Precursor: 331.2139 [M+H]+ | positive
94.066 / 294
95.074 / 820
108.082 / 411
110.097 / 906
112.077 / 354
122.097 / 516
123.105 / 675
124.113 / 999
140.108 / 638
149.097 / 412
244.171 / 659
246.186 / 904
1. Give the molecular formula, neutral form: C18H26N4O2
2. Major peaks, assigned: 246.186 C16H24NO+; 244.171 C16H22NO+; 140.108 C8H14NO+; 124.113 C8H14N+; 123.105 C8H13N+; 122.097 C8H12N+; 110.097 C7H12N+; 95.074 C6H9N+
3. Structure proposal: Cc1ccc(C)c(OCCN2CCCC(O)(Cn3ccnn3)C2)c1
4. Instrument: Bruker timsTOF Pro 2
5. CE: 40 eV
6. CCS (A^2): 179.5
